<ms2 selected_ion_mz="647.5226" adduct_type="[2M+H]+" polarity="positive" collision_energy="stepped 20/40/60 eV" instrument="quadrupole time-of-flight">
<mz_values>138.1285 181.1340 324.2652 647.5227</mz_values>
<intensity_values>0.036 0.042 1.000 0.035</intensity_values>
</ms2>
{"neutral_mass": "323.2573", "formula": "C18H33N3O2", "smiles": "COC1(C)CC(NC(=O)NC2CC3CCCC(C2)N3C)C1(C)C"}
